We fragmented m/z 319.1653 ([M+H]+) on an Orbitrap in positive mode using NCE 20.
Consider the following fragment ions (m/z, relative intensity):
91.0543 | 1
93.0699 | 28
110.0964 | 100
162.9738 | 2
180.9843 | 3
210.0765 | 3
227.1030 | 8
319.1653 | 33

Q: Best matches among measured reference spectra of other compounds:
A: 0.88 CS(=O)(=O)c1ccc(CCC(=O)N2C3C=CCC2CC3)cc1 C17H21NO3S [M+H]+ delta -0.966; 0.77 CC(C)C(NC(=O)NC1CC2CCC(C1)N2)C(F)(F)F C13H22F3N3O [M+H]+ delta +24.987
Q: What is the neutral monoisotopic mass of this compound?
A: 318.1580
Q: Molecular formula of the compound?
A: C17H22N2O4
Q: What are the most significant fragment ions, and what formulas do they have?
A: 227.1030 C10H15N2O4+, 210.0765 C10H12NO4+, 110.0964 C7H12N+, 93.0699 C7H9+
Q: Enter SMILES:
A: C1CC2C=CCC1N2C(=O)Nc1cc(OC)c(OC)c(OC)c1
